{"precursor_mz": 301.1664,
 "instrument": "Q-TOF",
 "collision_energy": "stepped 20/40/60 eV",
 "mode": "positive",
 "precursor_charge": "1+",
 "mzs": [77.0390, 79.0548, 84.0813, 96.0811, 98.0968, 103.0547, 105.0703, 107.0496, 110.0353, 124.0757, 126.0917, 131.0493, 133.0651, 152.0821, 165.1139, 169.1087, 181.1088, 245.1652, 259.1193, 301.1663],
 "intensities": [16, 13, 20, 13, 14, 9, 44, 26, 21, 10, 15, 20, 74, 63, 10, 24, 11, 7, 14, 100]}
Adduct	[M+H]+
Formula	C16H20N4O2
Smiles	Cc1c(C(=O)NCC2Cc3ccccc3O2)nnn1C(C)C
